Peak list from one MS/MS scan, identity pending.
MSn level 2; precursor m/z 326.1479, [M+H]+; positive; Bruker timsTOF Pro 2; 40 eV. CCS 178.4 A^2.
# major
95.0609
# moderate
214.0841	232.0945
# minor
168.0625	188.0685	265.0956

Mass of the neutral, [M+H]+ basis: 326.1479 - 1.0073 = 325.1406 Da
37 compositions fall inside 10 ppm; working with C16H18F3N3O (+1.3 ppm; RDBE 8).
Going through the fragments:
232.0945 C11H13F3NO+, loss of C5H6N2
214.0841 C11H11F3N+, loss of C5H8N2O
95.0609 C5H7N2+, loss of C11H12F3NO
Cleavage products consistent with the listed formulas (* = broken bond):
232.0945 *N1CCOC(c2cccc(C(F)(F)F)c2)C1
95.0609 *Cc1n[nH]cc1C
Annotated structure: 4-[(4-methyl-1H-pyrazol-3-yl)methyl]-2-[3-(trifluoromethyl)phenyl]morpholine (C16H18F3N3O), Cc1c[nH]nc1CN1CCOC(c2cccc(C(F)(F)F)c2)C1
This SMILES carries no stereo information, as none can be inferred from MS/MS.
